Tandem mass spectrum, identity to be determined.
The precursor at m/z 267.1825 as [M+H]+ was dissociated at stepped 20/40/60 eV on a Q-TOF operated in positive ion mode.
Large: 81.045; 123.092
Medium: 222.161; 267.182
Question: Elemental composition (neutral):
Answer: C13H22N4O2
Question: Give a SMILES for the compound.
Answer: CC1OCCN(Cc2ccn(C(C)C)n2)C1C(N)=O
